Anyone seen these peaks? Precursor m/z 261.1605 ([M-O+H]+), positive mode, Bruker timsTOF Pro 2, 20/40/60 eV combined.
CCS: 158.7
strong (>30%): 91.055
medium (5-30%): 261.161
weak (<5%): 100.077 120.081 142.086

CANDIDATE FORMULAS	C15H20N2O3 (+2.7 ppm), C13H22F2N2S (+3.5 ppm), C15H20F4 (-7.2 ppm), C10H20F4N2O2 (+7.4 ppm), C15H23ClF2 (+9.1 ppm); 14 CHNOPSFCl formulas within 10 ppm
FORMULA	C15H20N2O3
FRAGMENTS	142.086 C7H12NO2+; 120.081 C8H10N+; 91.055 C7H7+
DIAGNOSTIC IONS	91.055 = benzyl/tropylium
SMILES	COCc1cccc(C(=O)NC2CCCCNC2=O)c1
